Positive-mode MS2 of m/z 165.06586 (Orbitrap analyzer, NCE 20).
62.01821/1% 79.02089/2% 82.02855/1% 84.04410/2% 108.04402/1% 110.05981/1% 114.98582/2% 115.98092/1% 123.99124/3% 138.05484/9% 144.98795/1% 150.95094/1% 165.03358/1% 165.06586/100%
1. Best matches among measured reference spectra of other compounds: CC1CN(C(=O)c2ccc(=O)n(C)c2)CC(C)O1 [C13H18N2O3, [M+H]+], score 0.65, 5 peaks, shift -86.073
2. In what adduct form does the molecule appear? [M+H]+
3. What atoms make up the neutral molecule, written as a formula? C8H8N2O2
4. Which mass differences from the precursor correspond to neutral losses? CHN (hydrogen cyanide) to 138.05484
5. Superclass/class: Pyridines and derivatives
6. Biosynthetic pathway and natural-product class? Alkaloids; Nicotinic acid alkaloids; Pyridine alkaloids
7. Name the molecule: Ricinine
8. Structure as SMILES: COc1ccn(C)c(=O)c1C#N
9. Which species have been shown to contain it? Ricinus communis
